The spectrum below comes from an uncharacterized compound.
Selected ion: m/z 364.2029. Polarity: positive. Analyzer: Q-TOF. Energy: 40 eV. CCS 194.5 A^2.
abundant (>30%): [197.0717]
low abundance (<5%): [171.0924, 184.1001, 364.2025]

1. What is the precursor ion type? [M+H]+
2. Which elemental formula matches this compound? C22H25N3O2
3. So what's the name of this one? 1-cyclopropyl-N-(2-phenylpyridin-4-yl)-7-oxa-2-azaspiro[3.5]nonane-2-carboxamide
4. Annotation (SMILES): O=C(Nc1ccnc(-c2ccccc2)c1)N1CC2(CCOCC2)C1C1CC1
